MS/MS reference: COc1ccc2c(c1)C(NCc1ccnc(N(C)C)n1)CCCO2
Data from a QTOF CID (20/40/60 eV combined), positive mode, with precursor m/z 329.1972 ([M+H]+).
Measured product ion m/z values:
> 177.0917|100 "C11H13O2+"
> 162.0678|4
> 153.1140|17 "C7H13N4+"
> 149.0965|7 "C10H13O+"
> 149.0602|19 "C9H9O2+"
> 147.0445|3 "C9H7O2+"
> 145.0649|3 "C10H9O+"
> 137.0601|3 "C8H9O2+"
> 136.0873|3 "C7H10N3+"
> 121.0653|42 "C8H9O+"
> 117.0704|4 "C9H9+"
> 115.0548|3 "C9H7+"
> 109.0664|2 "C7H9O+"
> 107.0498|5 "C7H7O+"
> 91.0550|12 "C7H7+"
> 77.0393|3 "C6H5+"
